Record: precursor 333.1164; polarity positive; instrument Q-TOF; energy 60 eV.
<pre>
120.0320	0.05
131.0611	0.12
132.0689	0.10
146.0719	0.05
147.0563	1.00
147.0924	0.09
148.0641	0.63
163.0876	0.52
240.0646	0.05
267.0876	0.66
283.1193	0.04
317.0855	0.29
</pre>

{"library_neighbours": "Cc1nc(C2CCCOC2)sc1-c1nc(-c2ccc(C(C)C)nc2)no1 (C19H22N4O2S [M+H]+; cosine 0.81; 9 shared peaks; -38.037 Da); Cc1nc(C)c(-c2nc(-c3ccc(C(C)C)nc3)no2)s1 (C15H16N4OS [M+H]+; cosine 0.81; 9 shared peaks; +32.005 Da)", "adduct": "[M+H]+", "candidate_formulas": "C8H16ClF3N8O (+1.1 ppm), C16H14F2N4O2 (+1.9 ppm), C11H23ClFN2O4P (+7.0 ppm), C9H19F2N4O5P (+9.1 ppm), C14H24Cl2F2O2 (-9.1 ppm); 74 CHNOPSFCl formulas within 10 ppm", "formula": "C16H14F2N4O2", "smiles": "CC(C)c1ccc(-c2noc(-c3ccnc(OC(F)F)c3)n2)cn1"}
